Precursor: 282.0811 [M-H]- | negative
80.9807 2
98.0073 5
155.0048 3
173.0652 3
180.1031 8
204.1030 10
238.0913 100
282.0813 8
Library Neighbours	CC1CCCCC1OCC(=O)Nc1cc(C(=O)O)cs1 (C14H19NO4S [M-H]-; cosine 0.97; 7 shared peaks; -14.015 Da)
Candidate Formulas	C13H17NO4S (+1.9 ppm), C10H18FNO5S (-2.1 ppm), C6H12ClF2N9 (+4.1 ppm), C9H16F2N3O3P (-4.8 ppm); 27 CHNOPSFCl formulas within 10 ppm
Formula	C13H17NO4S
Smiles	O=C(COC1CCCCC1)Nc1cc(C(=O)O)cs1
Name	5-[2-(cyclohexyloxy)acetamido]thiophene-3-carboxylic acid
Instrument	Bruker timsTOF Pro 2
Collision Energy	20/40/60 eV combined
Ccs	169.1
